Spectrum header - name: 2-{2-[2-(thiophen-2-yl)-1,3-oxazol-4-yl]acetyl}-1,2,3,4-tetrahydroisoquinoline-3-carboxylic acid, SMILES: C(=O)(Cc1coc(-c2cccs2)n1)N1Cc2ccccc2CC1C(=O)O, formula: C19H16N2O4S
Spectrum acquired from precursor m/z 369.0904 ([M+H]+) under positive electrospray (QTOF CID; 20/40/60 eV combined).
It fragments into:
# 30-100%
109.0111, 132.0812 [C9H10N+], 323.0860 [C18H15N2O2S+]
# 5-30%
110.9903, 130.0656 [C9H8N+], 136.0220 [C7H6NS+], 158.0605 [C10H8NO+], 164.0169 [C8H6NOS+], 178.0867 [C10H12NO2+], 192.0120 [C9H6NO2S+], 351.0809 [C19H15N2O3S+], 369.0910 [C19H17N2O4S+]
# 0-5%
105.0704 [C8H9+], 115.0547 [C9H7+], 117.0577 [C8H7N+]
